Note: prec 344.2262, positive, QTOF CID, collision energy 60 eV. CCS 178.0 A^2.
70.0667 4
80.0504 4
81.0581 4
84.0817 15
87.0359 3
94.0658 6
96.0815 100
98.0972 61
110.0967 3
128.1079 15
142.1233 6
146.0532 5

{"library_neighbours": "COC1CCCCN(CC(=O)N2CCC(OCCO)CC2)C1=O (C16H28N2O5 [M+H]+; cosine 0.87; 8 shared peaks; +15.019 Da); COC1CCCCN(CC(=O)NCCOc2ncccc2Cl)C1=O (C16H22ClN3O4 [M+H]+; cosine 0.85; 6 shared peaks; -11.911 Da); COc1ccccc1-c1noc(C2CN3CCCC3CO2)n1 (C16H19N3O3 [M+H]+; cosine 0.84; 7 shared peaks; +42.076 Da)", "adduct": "[M+H]+", "neutral_mass": "343.2184", "formula": "C16H27F2N5O", "fragments": "146.0532 C5H6F2N3+, 142.1233 C8H16NO+, 128.1079 C7H14NO+, 98.0972 C6H12N+, 96.0815 C6H10N+, 84.0817 C5H10N+, 70.0667 C4H8N+", "groups": "tertiary amine, morpholine, pyrrolidine", "smiles": "CC1CN(CC2CCCN2Cc2ncnn2CC(F)F)CC(C)O1"}
